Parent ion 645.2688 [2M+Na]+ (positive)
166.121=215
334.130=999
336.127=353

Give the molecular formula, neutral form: C15H22ClN3O2. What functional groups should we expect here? alcohol, urea, pyridine, aryl chloride. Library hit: 1-[(5-chloropyridin-2-yl)methyl]-3-[(2-hydroxycyclohexyl)methyl]-3-methylurea. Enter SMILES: CN(CC1CCCCC1O)C(=O)NCc1ccc(Cl)cn1. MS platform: Bruker timsTOF Pro 2. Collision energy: 20/40/60 eV combined. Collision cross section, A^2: 248.3.
